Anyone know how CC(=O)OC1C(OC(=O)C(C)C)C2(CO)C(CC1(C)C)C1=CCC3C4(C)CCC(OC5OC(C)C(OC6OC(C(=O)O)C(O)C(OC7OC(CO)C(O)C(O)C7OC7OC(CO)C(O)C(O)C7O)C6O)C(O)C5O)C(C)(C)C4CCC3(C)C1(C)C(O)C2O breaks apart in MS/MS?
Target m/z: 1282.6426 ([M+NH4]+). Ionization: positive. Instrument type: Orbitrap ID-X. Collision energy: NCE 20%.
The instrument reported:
intense (30-100%) | 85.0282	129.0544	145.0493	147.0651	163.0601	273.0971	305.0872	309.1183	321.0814	339.0926	435.3263	453.3370
moderate (5-30%) | 111.0440	127.0387	141.0181	159.0290	323.0978	417.3147	523.3770	541.3890
